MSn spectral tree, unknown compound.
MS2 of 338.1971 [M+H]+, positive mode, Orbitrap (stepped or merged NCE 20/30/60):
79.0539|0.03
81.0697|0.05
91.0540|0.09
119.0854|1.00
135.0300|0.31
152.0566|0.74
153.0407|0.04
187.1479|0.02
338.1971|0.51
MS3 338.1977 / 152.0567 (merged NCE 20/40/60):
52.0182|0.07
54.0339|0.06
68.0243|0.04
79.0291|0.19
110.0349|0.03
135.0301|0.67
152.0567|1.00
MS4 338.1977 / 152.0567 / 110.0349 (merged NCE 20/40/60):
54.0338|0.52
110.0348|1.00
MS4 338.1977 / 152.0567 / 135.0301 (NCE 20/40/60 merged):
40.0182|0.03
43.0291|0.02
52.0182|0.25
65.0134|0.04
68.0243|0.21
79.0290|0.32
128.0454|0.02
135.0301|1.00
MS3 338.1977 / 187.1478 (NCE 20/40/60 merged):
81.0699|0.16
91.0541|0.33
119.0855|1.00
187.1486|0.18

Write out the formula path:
C19H24N5O+, minus C14H18 gives C5H6N5O+, minus CH2N2 gives C4H4N3O+
C19H24N5O+, minus C14H18 gives C5H6N5O+, minus H3N gives C5H3N4O+
C19H24N5O+, minus C5H5N5O gives C14H19+
MolecularFormula: C19H23N5O
In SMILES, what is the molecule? n1cc2c(=O)[nH]c(NCC3(c4ccc(C)cc4C)CCCC3)nc2[nH]1
